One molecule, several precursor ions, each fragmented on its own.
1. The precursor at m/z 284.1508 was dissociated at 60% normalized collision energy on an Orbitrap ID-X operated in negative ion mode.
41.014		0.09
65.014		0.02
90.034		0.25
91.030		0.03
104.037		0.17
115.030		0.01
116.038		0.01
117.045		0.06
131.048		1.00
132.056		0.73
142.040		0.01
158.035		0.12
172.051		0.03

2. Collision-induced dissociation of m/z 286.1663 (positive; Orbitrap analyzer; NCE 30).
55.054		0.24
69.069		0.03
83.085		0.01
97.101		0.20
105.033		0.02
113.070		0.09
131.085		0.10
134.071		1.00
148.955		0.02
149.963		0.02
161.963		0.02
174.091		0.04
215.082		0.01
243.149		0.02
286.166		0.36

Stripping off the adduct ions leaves 285.1581 from 284.1508 as [M-H]-; 285.1590 from 286.1663 as [M+H]+.
Determine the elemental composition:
C15H19N5O
What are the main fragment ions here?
from the [M+H]+ precursor, 174.091 C11H12NO+, 97.101 C7H13+, 69.069 C5H9+, 55.054 C4H7+
In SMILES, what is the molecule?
O=C(CC1CCCCC1)Nc1cccc(-n2cnnn2)c1
What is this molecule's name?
2-CYCLOHEXYL-N-[3-(1H-1,2,3,4-TETRAAZOL-1-YL)PHENYL]ACETAMIDE
